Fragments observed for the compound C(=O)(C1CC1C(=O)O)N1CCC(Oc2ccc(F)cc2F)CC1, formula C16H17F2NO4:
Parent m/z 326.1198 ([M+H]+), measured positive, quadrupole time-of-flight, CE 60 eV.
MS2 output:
84.0816; 100 | 113.0214; 27 | 82.0658; 26 | 127.0357; 23 | 122.0971; 23 | 80.0499; 20 | 110.0605; 18 | 101.0204; 17 | 115.0364; 17 | 143.0310; 16 | 124.0400; 14 | 81.0579; 14 | 150.0918; 14 | 129.0150; 13 | 121.0452; 11 | 101.0391; 11
CCS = 177.2
